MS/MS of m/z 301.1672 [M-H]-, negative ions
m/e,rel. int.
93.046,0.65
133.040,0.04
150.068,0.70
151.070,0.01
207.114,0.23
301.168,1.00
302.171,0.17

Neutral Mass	302.1743
Candidate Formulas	C16H22N4O2 (+0.7 ppm), C13H23FN4O3 (-3.1 ppm), C11H23ClN8 (+3.5 ppm), C10H24F2N4O4 (-6.9 ppm), C14H21F3N4 (+8.8 ppm); 17 CHNOPSFCl formulas within 10 ppm
Formula	C16H22N4O2
Precursor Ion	C16H21N4O2-
Name	2-cyclopropyl-N-{[(pyridin-3-yl)carbamoyl]methyl}-2-(pyrrolidin-1-yl)acetamide
Smiles	n1cccc(NC(=O)CNC(=O)C(C2CC2)N2CCCC2)c1
Instrument	Bruker timsTOF Pro 2
Collision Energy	stepped 20/40/60 eV
Ccs	178.7
